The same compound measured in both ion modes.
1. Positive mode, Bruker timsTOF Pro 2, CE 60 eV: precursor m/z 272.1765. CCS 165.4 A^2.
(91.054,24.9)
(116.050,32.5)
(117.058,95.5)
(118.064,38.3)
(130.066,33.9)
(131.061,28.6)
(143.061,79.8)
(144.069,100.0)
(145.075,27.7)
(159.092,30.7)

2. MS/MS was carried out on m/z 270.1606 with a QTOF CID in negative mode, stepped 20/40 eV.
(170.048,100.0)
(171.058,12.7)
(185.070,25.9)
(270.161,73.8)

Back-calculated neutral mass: 271.1692 from 272.1765 as [M+H]+; 271.1679 from 270.1606 as [M-H]-.
1. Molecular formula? C16H21N3O
2. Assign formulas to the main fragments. from the [M-H]- precursor, 185.070 C11H9N2O-, 171.058 C10H7N2O-, 170.048 C10H6N2O-
3. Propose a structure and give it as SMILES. CN(CC(=O)N1CCCCC1)c1cccc2cc[nH]c12
